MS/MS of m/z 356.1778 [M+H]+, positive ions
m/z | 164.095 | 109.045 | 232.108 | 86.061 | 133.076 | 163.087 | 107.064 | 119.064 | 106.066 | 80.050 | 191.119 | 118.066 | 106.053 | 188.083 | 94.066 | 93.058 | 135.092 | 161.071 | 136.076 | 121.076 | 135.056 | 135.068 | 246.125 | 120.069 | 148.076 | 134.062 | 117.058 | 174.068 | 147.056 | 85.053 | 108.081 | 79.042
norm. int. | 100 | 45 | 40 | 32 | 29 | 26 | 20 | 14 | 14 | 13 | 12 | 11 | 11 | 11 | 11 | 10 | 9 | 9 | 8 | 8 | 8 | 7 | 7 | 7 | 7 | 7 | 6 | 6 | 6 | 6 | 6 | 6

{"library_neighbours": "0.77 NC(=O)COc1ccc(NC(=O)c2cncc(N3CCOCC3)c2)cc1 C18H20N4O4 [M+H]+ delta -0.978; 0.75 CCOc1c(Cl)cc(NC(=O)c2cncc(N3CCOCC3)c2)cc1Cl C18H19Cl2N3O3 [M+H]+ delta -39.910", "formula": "C20H22FN3O2", "precursor_ion": "C20H23FN3O2+", "fragments": "121.076 C7H9N2+, 120.069 C7H8N2+, 118.066 C8H8N+, 117.058 C8H7N+, 109.045 C7H6F+, 106.066 C7H8N+, 86.061 C4H8NO+, 85.053 C4H7NO+", "smiles": "O=C(c1cncc(N2CCOCC2)c1)N(Cc1ccccc1F)C1CC1", "instrument": "Bruker timsTOF Pro 2", "collision_energy": "60 eV", "ccs": "188.6"}
